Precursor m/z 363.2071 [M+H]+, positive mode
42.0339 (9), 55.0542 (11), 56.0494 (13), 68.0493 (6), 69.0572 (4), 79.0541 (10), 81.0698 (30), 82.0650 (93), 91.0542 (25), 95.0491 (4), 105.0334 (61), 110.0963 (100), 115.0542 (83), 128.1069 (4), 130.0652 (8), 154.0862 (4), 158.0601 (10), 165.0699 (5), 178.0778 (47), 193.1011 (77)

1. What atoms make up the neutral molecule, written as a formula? C23H26N2O2
2. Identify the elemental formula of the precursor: C23H27N2O2+
3. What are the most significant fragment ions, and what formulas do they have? 115.0542 C9H7+, 110.0963 C7H12N+, 82.0650 C5H8N+
4. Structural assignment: C1CN2CCC1C(OC(=O)N1CCc3ccccc3C1c1ccccc1)C2
5. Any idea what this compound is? Solifenacin
6. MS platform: Orbitrap ID-X
7. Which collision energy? NCE 60%
